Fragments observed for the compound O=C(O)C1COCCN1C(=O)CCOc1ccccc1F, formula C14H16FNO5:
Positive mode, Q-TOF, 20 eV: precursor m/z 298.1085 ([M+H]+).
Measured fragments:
86.0611 | 0.24 / 125.0402 | 0.14 / 132.0663 | 1.00 / 167.0509 | 0.40 / 186.0767 | 0.11 / 252.1040 | 0.31 / 280.0989 | 0.03 / 298.1095 | 0.18
Collision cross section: 165.1
